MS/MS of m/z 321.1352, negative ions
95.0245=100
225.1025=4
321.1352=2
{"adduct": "[M-H]-", "neutral_mass": "322.1430", "candidate_formulas": "C15H22ClF3N2 (+0.4 ppm), C18H18N4O2 (-1.6 ppm), C9H20FN8O2P (-1.9 ppm), C17H22O6 (+2.6 ppm), C11H23F4N2O2P (-2.6 ppm); 20 CHNOPSFCl formulas within 5 ppm", "formula": "C18H18N4O2", "fragments": "225.1025 C14H13N2O-; 95.0245 C4H3N2O-", "groups": "amide; benzene ring; indole; piperidine", "smiles": "O=C(c1c[nH]c2ccccc12)N1CCCC(Oc2cccnn2)C1", "instrument": "Orbitrap ID-X", "collision_energy": "NCE 30"}
